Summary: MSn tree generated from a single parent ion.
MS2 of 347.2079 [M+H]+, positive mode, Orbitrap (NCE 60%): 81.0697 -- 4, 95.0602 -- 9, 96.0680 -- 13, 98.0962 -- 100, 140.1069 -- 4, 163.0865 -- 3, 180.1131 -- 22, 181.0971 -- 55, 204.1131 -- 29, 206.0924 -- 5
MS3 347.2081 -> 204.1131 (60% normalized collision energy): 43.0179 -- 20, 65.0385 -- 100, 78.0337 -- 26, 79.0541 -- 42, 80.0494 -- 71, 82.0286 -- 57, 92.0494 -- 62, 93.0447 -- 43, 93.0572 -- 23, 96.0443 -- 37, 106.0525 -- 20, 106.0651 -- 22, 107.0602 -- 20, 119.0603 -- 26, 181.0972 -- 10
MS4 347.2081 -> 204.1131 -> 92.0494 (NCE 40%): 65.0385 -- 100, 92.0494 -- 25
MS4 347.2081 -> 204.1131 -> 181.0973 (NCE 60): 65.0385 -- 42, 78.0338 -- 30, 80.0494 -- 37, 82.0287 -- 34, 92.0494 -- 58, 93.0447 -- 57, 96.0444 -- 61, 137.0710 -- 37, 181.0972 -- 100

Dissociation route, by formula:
C18H27N4O3+ -(C7H13NO2)-> C11H14N3O+ -(C5H8N2O)-> C6H6N+
Question: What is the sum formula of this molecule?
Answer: C18H26N4O3
Question: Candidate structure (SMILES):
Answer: CC(=O)NC1(C(=O)Nc2ccc(N3CCOCC3)cn2)CCCCC1
